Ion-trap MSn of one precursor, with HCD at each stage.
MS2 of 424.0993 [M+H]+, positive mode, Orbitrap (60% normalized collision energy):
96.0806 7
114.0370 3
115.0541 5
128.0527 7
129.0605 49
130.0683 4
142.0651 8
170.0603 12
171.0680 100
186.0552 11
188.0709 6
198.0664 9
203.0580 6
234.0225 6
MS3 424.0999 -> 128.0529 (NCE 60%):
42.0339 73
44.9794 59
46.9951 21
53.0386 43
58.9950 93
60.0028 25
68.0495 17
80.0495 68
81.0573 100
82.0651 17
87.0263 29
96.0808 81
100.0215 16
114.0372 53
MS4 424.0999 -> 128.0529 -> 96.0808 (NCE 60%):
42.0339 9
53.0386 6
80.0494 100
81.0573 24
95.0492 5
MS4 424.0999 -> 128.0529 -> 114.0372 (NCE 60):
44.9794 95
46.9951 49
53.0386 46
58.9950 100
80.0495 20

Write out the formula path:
C18H22N3O5S2+ -(C12H12N2O5S)-> C6H10NS+ -(S)-> C6H10N+
C18H22N3O5S2+ -(C12H12N2O5S)-> C6H10NS+ -(CH2)-> C5H8NS+
1. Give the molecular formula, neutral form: C18H21N3O5S2
2. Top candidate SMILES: CC1(C)SCCN(S(=O)(=O)c2ccc(Oc3ccncc3)cc2)C1C(=O)NO
3. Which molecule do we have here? Prinomastat
